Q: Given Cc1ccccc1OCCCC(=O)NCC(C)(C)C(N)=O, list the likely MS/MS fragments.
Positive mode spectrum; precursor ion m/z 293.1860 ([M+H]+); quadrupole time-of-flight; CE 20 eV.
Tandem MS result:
|m/z|RelativeIntensity [%]|ion|
|:-:|:-:|:-:|
|276.1599|100|C16H22NO3+|
|248.1654|25|C15H22NO2+|
|206.1183|3|C12H16NO2+|
|185.1292|9|C9H17N2O2+|
|177.0917|30|C11H13O2+|
|176.1080|2|C11H14NO+|
|168.1027|10|C9H14NO2+|
|159.0814|6|C11H11O+|
|140.1079|50|C8H14NO+|
CCS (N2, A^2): 172.8
